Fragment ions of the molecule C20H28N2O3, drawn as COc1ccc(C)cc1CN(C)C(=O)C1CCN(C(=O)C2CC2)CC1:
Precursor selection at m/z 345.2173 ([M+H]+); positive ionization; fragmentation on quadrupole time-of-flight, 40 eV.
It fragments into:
{77.0388;7(C6H5+) 79.0544;10(C6H7+) 91.0546;2(C7H7+) 103.0551;7(C8H7+) 105.0707;100(C8H9+) 107.0864;10(C8H11+) 112.0763;5(C6H10NO+) 135.0813;75(C9H11O+)}
